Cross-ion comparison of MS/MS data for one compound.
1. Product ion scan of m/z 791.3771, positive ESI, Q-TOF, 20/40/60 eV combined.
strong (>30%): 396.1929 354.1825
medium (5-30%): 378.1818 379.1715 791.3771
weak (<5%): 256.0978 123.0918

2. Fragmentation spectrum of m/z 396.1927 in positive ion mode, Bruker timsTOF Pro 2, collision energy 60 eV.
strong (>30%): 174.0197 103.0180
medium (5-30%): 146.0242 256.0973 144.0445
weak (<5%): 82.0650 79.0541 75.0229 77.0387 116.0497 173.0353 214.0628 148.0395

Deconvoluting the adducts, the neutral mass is 395.1849 from 791.3771 as [2M+H]+, 395.1854 from 396.1927 as [M+H]+.
Give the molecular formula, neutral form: C22H25N3O4. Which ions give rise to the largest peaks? from the [2M+H]+ precursor, 396.1929 C22H26N3O4+; 378.1818 C22H24N3O3+; 354.1825 C20H24N3O3+; 256.0978 C15H14NO3+. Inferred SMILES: O=C1CC2CCC(CN1)N2C(=O)c1ccc2c(c1)C(=O)N(C1CCCCC1)C2=O.
